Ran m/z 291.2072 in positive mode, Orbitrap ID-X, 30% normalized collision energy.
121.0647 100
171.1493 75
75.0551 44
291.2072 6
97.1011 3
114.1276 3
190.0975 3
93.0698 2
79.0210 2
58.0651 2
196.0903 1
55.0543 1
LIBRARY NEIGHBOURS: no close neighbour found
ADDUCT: [M+H]+
NEUTRAL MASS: 290.1994
CANDIDATE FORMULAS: C10H26N8S (-0.7 ppm), C17H26N2O2 (+1.7 ppm), C16H31ClO2 (-4.6 ppm); 6 CHNOPSFCl formulas within 5 ppm
FORMULA: C17H26N2O2
PRECURSOR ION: C17H27N2O2+
FRAGMENTS: 171.1493 C9H19N2O+, 121.0647 C8H9O+, 114.1276 C7H16N+, 97.1011 C7H13+, 75.0551 C2H7N2O+
RDBE: 6
GROUPS: phenol; urea; benzene ring
SMILES: CC(c1cccc(O)c1)N(C)C(=O)NC1CCCCCC1
